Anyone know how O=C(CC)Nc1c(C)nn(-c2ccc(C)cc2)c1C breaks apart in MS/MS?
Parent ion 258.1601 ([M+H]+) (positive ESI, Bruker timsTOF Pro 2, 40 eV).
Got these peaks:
Large (>30%): m/z 91.0547; 95.0609; 132.0813; 144.0812; 169.0769; 170.0841; 185.1078
Medium (5-30%): m/z 146.0836
